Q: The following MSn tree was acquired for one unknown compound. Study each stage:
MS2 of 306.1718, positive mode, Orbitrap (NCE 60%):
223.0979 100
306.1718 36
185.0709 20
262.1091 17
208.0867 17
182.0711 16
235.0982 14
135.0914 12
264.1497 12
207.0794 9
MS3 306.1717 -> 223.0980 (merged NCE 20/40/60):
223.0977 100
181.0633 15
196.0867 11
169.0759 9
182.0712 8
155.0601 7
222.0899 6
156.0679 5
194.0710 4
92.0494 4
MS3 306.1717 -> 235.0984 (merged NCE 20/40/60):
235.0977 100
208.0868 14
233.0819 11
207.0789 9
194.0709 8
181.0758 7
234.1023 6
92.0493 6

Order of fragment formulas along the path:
C18H20N5+ -(C4H9N)-> C14H11N4+
ADDUCT	[M+H]+
FORMULA	C18H19N5
SMILES	CCN(C=Nc1cc(C)c(C#N)c2nc3ccccc3n12)CC
